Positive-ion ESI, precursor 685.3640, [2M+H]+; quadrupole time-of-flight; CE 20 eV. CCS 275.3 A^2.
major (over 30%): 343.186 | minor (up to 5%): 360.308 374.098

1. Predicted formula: C15H21F3N6
2. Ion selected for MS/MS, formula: C30H43F6N12+
3. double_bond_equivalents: 7
